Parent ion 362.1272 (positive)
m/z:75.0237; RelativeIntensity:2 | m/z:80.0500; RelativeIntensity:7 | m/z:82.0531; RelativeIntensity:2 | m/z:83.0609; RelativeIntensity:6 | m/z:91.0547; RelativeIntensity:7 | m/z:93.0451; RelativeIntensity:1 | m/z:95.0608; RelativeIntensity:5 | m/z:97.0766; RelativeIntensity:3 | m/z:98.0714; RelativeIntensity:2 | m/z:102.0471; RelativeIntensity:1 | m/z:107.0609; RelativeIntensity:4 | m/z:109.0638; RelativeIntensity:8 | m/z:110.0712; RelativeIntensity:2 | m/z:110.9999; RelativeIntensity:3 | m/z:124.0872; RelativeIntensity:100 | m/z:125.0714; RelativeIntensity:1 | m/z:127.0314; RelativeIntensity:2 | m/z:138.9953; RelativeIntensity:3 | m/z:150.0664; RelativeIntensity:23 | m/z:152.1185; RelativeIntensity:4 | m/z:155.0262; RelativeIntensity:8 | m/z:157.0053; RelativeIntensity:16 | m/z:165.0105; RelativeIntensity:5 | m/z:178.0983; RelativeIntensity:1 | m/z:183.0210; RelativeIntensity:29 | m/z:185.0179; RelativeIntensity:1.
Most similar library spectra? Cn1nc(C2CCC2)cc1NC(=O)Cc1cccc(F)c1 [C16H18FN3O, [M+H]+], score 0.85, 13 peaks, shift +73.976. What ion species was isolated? [M+H]+. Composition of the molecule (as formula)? C18H20ClN3O3. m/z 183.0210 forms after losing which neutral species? C9H13N3O. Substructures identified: amide; benzene ring; pyrazole; aryl chloride. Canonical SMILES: Cn1nc(C2CCC2)cc1NC(=O)Cc1cc(Cl)c2c(c1)OCCO2. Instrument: Bruker timsTOF Pro 2. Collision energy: 60 eV. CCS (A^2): 192.6.
